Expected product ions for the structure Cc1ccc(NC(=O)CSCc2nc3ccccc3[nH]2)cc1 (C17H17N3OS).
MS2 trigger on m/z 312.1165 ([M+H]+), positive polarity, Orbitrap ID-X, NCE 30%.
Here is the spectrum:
131.0602|9 C8H7N2+;132.0680|6 C8H8N2+;150.0913|12 C9H12NO+;163.0323|100 C8H7N2S+;177.0479|7 C9H9N2S+;205.0432|34 C10H9N2OS+;312.1169|5 C17H18N3OS+
